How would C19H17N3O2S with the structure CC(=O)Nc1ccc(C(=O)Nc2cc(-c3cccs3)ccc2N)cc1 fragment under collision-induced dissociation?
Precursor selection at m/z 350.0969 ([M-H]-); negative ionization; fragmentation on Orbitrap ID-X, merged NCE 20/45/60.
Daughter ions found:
s 30-100% | 350.0952, 215.0281, 332.0850
m 5-30% | 289.0671, 134.0611, 92.0505, 290.0748
w 0-5% | 41.9984
